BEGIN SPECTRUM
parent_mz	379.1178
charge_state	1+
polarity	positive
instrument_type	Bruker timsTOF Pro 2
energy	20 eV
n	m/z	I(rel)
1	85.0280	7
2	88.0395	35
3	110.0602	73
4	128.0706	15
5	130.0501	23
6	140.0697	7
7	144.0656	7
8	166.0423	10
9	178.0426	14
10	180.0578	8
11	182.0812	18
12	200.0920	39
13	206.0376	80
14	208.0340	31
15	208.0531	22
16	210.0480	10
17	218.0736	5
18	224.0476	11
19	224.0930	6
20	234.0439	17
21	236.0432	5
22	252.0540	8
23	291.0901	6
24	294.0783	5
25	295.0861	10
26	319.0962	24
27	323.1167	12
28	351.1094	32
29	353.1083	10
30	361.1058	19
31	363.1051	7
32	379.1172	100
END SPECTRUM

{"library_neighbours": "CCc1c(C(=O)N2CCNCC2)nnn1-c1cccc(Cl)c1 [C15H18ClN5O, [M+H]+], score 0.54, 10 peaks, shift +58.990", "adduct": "[M+H]+", "formula": "C17H19ClN4O4", "fragments": "319.0962 C15H16ClN4O2+, 110.0602 C6H8NO+, 88.0395 C3H6NO2+", "neutral_losses": "C2H4O2 (acetic acid) to 319.0962", "smiles": "CCc1c(C(=O)N2CCOC(CC(=O)O)C2)nnn1-c1cccc(Cl)c1"}
